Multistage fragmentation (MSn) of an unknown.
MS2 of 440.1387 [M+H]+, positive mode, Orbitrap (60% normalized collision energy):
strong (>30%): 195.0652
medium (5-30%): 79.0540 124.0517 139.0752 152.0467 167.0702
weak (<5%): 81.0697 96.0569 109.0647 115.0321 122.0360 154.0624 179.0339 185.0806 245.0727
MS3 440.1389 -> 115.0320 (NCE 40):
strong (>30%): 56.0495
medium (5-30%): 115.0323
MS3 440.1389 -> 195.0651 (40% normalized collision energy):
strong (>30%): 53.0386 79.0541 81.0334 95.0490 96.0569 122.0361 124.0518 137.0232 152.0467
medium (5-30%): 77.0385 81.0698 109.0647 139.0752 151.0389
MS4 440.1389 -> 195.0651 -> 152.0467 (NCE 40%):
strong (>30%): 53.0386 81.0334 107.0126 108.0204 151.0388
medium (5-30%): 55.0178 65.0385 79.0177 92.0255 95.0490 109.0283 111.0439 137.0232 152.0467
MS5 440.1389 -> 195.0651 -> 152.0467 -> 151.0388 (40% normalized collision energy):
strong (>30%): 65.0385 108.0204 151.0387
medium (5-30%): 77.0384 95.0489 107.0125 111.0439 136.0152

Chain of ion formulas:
C21H22N5O4S+ -(C11H11N5S)-> C10H11O4+ -(C2H3O)-> C8H8O3+ -(H)-> C8H7O3+
Formula	C21H21N5O4S
Smiles	CCc1nnc2sc(-c3ccc(NC(=O)c4cc(OC)c(OC)c(OC)c4)cc3)nn12
